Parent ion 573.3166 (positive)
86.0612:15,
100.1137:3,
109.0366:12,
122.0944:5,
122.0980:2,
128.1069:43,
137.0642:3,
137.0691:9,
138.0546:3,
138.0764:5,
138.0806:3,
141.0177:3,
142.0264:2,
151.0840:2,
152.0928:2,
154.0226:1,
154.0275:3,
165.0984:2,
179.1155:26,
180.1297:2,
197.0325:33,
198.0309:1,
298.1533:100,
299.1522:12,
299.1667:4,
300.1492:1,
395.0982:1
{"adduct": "[2M+Na]+", "neutral_mass": "275.1634", "formula": "C15H21N3O2", "fragments": "298.1533 C15H21N3NaO2+, 197.0325 C9H6N2NaO2+, 128.1069 C7H14NO+", "smiles": "N(Cc1noc2ccccc12)C(=O)N(CCC)CCC", "instrument": "Bruker timsTOF Pro 2", "collision_energy": "60 eV", "ccs": "242.7"}
